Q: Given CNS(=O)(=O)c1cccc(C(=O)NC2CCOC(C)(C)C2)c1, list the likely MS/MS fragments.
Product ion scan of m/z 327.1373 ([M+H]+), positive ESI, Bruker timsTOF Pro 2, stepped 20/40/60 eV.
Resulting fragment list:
1) 198.023	1.000 C8H8NO3S+
2) 215.049	0.519 C8H11N2O3S+
3) 95.087	0.512 C7H11+
4) 271.076	0.292 C11H15N2O4S+
5) 113.097	0.237 C7H13O+
6) 327.139	0.205 C15H23N2O4S+
7) 241.065	0.201 C10H13N2O3S+
8) 120.045	0.113 C7H6NO+
9) 122.061	0.110 C7H8NO+
10) 168.996	0.087 C7H5O3S+
11) 170.027	0.075 C7H8NO2S+
Collision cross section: 181.7
